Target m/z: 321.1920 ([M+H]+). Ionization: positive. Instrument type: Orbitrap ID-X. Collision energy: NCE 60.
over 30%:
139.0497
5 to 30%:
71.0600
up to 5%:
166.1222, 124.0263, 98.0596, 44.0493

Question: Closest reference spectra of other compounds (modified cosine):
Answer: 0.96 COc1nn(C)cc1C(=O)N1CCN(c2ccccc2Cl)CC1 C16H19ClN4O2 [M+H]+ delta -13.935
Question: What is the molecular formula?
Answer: C16H24N4O3
Question: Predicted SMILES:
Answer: COc1nn(C)cc1C(=O)N1CCC(C(=O)N2CCCC2)CC1
